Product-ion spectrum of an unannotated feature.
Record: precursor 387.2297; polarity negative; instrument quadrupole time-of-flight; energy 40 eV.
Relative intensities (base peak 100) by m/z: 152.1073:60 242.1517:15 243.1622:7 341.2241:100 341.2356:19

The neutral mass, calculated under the [M+HCOO]- assumption, is 387.2297 - 44.9982 = 342.2315 Da.
21 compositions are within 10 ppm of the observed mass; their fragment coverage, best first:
C21H30N2O2 +2.2 ppm, 100%
C14H27FN8O +6.8 ppm, 100%
C19H29F3N2 +9.4 ppm, 100%
Explained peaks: C21H30N2O2 ties C19H29F3N2. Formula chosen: C21H30N2O2 (+2.2 ppm, RDBE 8).
Peak-by-peak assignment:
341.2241 C21H29N2O2-, loss of formic acid from the adduct (CH2O2)
152.1073 C9H14NO-, loss of C13H17NO3
Which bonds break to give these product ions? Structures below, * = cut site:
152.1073 *NC(=O)CC1CC2CCC1C2
Record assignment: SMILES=CCC(C)NC(=O)c1cccc(CNC(=O)CC2CC3CCC2C3)c1; formula=C21H30N2O2
